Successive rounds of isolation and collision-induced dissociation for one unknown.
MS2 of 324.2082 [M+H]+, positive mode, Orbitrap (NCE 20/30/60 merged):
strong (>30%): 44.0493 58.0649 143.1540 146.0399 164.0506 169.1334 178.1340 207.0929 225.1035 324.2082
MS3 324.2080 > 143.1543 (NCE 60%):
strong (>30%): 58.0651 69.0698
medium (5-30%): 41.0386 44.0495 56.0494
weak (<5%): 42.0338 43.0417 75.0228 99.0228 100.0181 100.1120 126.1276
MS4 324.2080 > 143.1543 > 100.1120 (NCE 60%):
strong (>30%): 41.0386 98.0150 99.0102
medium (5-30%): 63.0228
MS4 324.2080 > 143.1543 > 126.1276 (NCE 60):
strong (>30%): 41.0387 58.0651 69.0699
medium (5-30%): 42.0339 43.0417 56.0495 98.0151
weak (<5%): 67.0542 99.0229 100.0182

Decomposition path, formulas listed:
C17H27FN3O2+ -(C9H8FNO2)-> C8H19N2+ -(C2H5N)-> C6H14N+
C17H27FN3O2+ -(C9H8FNO2)-> C8H19N2+ -(H3N)-> C8H16N+
Composition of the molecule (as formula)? C17H26FN3O2
Report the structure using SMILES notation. c1ccc(C(O)CNC(=O)NCCN(C)C2CCCC2)cc1F
